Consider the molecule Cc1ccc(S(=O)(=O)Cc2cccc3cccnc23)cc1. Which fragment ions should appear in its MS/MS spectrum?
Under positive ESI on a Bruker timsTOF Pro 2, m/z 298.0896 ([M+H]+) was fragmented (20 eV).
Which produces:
139.0218:10[C7H7OS+] 142.0656:100[C10H8N+] 158.0607:7 298.0900:77[C17H16NO2S+]
Collision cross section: 165.8
